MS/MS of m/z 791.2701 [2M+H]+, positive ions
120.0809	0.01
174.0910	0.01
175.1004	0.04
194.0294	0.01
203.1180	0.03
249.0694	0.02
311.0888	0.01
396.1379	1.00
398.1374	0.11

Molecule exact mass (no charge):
395.1304
Proposed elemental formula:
C21H21N3O3S
Give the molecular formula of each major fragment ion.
396.1379 C21H22N3O3S+
Putative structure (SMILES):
Cc1cccc(N2CCC(N(C)S(=O)(=O)c3cccc4cnccc34)C2=O)c1
Molecule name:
N-methyl-N-[1-(3-methylphenyl)-2-oxopyrrolidin-3-yl]isoquinoline-5-sulfonamide
Instrument:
Bruker timsTOF Pro 2
Which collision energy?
stepped 20/40/60 eV
Collision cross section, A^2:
274.7
